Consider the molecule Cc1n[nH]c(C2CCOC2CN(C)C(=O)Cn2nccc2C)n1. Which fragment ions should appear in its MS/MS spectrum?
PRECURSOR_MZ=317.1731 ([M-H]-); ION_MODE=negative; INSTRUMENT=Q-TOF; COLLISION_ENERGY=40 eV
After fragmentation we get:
108.0551 9
121.0652 4
122.0712 9
134.0712 6
135.0801 2
149.0834 3
152.0811 3
165.1146 13
177.1149 7
195.1246 100
CCS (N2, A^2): 199.2
